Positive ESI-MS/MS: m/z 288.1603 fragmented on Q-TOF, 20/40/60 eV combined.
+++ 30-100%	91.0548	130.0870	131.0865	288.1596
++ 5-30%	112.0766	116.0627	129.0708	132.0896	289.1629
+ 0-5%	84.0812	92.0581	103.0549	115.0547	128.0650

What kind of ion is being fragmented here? [M+H]+
So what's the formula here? C17H21NO3
Proposed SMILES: c1ccc2c(c1)CCCC2C(=O)N1CCC(C(=O)O)CC1
